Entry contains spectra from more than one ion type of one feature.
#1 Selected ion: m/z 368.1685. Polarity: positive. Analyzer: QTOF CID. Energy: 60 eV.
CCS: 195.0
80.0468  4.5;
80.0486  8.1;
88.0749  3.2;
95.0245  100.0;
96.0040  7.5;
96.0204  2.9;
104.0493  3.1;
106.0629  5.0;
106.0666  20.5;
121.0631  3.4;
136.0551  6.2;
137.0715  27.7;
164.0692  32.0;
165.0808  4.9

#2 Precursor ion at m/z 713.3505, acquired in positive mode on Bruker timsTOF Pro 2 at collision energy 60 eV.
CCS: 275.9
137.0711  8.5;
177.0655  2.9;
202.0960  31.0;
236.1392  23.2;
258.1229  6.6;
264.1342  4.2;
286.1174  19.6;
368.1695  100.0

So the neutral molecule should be 345.1793 from 368.1685 as [M+Na]+; 345.1806 from 713.3505 as [2M+Na]+.
1. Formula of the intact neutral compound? C17H23N5O3
2. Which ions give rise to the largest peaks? from the [M+Na]+ precursor, 137.0715 C7H9N2O+, 106.0629 C5H9NNa+, 95.0245 C4H3N2O+, 80.0486 C5H6N+, 80.0468 C3H7NNa+
3. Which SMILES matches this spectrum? CC1OCCN(C(=O)c2cn(C(C)C)cn2)C1c1nc(C2CC2)no1
